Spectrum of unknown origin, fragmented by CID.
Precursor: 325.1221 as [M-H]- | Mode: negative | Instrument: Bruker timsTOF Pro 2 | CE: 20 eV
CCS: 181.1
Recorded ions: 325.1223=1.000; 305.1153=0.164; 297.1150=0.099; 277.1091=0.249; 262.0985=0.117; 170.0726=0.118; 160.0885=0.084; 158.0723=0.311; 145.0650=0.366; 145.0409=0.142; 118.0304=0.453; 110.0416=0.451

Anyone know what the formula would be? C16H15FN6O. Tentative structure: Cc1nnnn1-c1cccc(NCC(=O)Nc2ccccc2F)c1.
